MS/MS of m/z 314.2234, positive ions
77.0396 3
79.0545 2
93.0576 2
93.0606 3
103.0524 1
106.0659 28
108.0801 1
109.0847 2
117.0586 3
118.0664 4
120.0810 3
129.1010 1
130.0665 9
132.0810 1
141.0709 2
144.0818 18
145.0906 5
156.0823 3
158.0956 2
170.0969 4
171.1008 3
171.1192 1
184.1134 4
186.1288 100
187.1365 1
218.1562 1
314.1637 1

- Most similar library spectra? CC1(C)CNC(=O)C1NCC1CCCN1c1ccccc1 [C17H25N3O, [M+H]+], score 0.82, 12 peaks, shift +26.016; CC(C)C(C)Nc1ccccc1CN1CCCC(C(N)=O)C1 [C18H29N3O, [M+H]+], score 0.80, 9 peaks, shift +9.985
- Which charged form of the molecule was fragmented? [M+H-CH3OH]+
- Which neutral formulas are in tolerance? C20H31N3O2 (+2.1 ppm), C15H31F4N3O (+5.8 ppm), C15H29F2N7 (-8.4 ppm), C16H27N9 (+9.8 ppm); 15 CHNOPSFCl formulas within 10 ppm
- MolecularFormula: C20H31N3O2
- Fragment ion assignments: 186.1288 C13H16N+, 144.0818 C10H10N+, 106.0659 C7H8N+
- Are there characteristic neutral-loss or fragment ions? 77.0396 = phenyl
- Connectivity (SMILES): COC1CCC(Nc2ccccc2CN2CCCC(C(N)=O)C2)CC1
- Instrument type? Bruker timsTOF Pro 2
- Collision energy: 20/40/60 eV combined
- Collision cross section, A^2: 172.4
